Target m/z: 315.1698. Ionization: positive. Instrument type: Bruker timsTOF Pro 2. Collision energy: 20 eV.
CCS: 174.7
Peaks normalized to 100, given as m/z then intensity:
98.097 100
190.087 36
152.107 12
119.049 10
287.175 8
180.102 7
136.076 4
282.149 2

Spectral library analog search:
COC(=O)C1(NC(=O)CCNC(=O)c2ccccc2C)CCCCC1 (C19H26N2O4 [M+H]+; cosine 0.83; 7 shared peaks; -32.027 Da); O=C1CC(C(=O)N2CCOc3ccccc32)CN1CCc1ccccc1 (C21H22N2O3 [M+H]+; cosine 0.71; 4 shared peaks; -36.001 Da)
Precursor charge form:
[M+H-H2O]+
Formula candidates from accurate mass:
C12H25N6O3P (+1.5 ppm), C18H24N2O4 (-1.6 ppm), C11H24ClF3N6 (+8.4 ppm); 36 CHNOPSFCl formulas within 10 ppm
Empirical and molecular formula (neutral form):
C18H24N2O4
Major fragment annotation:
190.087 C11H12NO2+, 152.107 C9H14NO+, 98.097 C6H12N+
Substructures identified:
carboxylic acid; amide; benzene ring
Report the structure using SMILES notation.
Cc1ccccc1C(=O)NCCC(=O)NC1(C(=O)O)CCCCC1
